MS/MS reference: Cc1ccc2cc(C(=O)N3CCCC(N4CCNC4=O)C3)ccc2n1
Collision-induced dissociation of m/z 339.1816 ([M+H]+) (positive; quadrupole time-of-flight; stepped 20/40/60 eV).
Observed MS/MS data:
115.055 <25>
142.066 <36>
144.080 <4>
170.061 <100>
172.071 <2>
339.182 <56>
